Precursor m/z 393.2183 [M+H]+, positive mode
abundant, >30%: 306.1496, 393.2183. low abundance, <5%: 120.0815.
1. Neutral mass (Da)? 392.2100
2. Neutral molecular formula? C24H28N2O3
3. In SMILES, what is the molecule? Cc1ccc2c(CC(=O)NCc3ccc(CN4CCOCC4)cc3)coc2c1C
4. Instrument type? Bruker timsTOF Pro 2
5. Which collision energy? 20 eV
6. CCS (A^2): 187.1
